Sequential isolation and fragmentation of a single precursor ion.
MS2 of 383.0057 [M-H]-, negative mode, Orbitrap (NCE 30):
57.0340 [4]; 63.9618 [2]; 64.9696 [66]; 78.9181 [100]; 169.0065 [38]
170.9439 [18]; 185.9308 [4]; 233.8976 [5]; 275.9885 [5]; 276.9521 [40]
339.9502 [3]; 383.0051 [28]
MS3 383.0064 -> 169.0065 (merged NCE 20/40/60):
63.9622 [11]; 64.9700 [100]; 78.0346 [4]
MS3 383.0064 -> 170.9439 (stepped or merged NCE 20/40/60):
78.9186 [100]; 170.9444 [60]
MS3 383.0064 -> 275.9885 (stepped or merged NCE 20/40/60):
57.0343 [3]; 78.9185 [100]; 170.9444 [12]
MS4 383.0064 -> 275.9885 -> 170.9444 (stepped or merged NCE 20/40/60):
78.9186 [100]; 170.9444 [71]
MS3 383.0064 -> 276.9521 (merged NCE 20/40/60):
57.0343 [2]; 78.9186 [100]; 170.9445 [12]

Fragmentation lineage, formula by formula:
C15H16BrN2O3S- -(C9H11BrO)-> C6H5N2O2S-
C15H16BrN2O3S- -(C9H12N2O2S)-> C6H4BrO-
1. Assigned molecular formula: C15H17BrN2O3S
2. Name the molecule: 4-bromo-3-propoxy-N-(4-pyridinylmethyl)benzenesulfonamide
3. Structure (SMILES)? C(C)COc1cc(S(=O)(=O)NCc2ccncc2)ccc1Br
